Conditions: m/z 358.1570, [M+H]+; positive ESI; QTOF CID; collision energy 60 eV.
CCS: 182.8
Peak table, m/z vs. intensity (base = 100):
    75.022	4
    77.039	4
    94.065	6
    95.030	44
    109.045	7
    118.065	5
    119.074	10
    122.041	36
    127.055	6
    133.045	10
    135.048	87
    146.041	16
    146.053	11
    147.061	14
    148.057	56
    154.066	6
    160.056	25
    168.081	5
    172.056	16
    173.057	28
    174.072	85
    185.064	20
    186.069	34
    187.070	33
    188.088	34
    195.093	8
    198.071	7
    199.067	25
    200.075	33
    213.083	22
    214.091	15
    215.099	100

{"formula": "C19H20FN3O3", "smiles": "O=C1CCC(C(=O)OCc2nn(-c3ccc(F)cc3)c3c2CCC3)CN1"}
